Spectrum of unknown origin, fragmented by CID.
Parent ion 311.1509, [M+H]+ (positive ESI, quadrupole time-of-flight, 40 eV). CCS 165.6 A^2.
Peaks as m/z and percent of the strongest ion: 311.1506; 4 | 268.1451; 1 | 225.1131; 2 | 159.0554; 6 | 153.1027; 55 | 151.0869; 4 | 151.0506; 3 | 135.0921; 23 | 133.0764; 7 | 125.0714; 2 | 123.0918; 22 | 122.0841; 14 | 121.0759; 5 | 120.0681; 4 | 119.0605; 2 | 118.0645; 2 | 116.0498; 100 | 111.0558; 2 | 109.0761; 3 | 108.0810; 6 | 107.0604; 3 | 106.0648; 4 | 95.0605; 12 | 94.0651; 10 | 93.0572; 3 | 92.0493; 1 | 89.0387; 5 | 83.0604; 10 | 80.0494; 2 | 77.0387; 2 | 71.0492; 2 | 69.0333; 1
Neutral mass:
310.1430
Composition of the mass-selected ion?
C17H19N4O2+
Assigned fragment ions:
153.1027 C8H13N2O+, 135.0921 C8H11N2+, 116.0498 C8H6N+
Which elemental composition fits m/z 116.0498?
C8H6N+
Lost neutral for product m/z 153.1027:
C9H6N2O
Formula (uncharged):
C17H18N4O2
Q: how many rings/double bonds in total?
11
Contained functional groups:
amide; nitrile; benzene ring; pyrazole
Connectivity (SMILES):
Cn1nccc1C1OCCC1C(=O)NCc1cccc(C#N)c1
